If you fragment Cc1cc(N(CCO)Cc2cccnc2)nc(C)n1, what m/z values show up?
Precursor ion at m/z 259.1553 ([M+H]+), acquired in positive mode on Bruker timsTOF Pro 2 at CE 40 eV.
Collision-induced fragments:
TALL (above 30% of base peak) at m/z 136.0874 [C7H10N3+] 92.0498 [C6H6N+].
MEDIUM (5-30%) at m/z 259.1560 [C14H19N4O+] 215.1295 [C12H15N4+] 168.1136 [C8H14N3O+] 166.0979 [C8H12N3O+] 150.1029 [C8H12N3+] 108.0684 [C6H8N2+] 83.0612.
SHORT (below 5%) at m/z 127.0870 123.0919 [C7H11N2+] 109.0759 [C6H9N2+] 107.0607 [C6H7N2+] 65.0394.
CCS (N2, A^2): 162.9
